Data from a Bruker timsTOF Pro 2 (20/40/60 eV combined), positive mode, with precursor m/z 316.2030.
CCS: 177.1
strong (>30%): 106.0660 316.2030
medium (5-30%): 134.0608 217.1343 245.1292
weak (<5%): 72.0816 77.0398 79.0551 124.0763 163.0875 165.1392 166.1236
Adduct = [M+H]+
Formula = C18H25N3O2
Groups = amide, pyridine, piperidine, pyrrolidine
Smiles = C1CCN(C(=O)C2CCN(C(=O)c3cc(CC)ccn3)CC2)C1
